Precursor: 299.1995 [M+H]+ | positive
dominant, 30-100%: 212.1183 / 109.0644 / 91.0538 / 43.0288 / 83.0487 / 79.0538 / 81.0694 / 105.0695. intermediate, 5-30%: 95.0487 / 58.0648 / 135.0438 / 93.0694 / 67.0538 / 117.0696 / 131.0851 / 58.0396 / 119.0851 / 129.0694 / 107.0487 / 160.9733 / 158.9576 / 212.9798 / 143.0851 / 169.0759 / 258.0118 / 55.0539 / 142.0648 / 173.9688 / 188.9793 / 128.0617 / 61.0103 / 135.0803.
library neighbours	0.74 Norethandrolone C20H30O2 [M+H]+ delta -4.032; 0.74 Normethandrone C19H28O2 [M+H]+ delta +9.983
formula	C20H26O2
fragments	212.1183 C15H16O+, 109.0644 C7H9O+, 91.0538 C7H7+, 83.0487 C5H7O+, 79.0538 C6H7+
smiles	C#CC1(O)CCC2C3CCC4=CC(=O)CCC4C3CCC21C
name	norethindrone
instrument	Orbitrap ID-X
collision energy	60% (normalized)
